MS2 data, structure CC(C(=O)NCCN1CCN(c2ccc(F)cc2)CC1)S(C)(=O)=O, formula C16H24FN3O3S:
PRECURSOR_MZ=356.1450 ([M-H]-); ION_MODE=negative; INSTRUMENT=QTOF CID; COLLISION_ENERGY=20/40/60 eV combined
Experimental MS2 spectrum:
S, over 30%	78.9867 [CH3O2S-], 107.0175 [C3H7O2S-]
M, 5 to 30%	91.9941, 356.1456 [C16H23FN3O3S-]
W, up to 5%	63.9632 [O2S-], 73.9835
CCS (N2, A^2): 189.0
